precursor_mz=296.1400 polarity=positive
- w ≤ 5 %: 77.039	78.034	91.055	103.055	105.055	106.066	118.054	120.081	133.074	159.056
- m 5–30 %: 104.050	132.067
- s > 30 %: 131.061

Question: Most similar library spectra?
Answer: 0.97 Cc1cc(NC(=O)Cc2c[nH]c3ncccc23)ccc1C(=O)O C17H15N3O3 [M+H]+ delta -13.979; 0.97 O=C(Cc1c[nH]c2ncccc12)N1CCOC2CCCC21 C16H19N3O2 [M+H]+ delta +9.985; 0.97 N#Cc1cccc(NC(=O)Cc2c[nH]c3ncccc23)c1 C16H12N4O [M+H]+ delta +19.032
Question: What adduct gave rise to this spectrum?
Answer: [M+H]+
Question: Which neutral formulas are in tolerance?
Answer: C17H17N3O2 (+2.2 ppm), C15H22NO3P (-3.4 ppm), C16H22ClNO2 (-4.0 ppm), C14H21ClF3N (+4.3 ppm); 22 CHNOPSFCl formulas within 10 ppm
Question: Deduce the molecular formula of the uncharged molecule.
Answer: C17H17N3O2
Question: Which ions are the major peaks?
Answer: 131.061 C8H7N2+; 106.066 C7H8N+; 104.050 C7H6N+; 77.039 C6H5+
Question: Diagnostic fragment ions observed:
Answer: 77.039 = phenyl
Question: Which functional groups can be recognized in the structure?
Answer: amide; alcohol; benzene ring; pyridine
Question: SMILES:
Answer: O=C(Cc1c[nH]c2ncccc12)Nc1ccc(CCO)cc1
Question: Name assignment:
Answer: N-[4-(2-hydroxyethyl)phenyl]-2-{1H-pyrrolo[2,3-b]pyridin-3-yl}acetamide
Question: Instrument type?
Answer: Bruker timsTOF Pro 2
Question: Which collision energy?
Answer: 60 eV
Question: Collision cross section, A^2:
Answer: 169.0
